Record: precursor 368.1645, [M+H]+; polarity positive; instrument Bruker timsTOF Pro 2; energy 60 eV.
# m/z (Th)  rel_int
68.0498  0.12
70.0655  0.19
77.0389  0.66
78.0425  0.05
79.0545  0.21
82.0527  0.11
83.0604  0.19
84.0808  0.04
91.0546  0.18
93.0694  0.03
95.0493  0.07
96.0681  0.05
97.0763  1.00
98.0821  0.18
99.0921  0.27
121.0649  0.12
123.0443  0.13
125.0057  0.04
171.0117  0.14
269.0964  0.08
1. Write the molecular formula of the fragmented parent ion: C17H26N3O4S+
2. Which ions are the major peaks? 99.0921 C5H11N2+; 97.0763 C5H9N2+; 83.0604 C4H7N2+; 79.0545 C6H7+; 77.0389 C6H5+
3. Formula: C17H25N3O4S
4. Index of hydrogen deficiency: 7
5. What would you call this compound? 2-[4-(2-methoxybenzenesulfonyl)piperazin-1-yl]-1-(pyrrolidin-1-yl)ethan-1-one
6. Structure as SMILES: COc1ccccc1S(=O)(=O)N1CCN(CC(=O)N2CCCC2)CC1
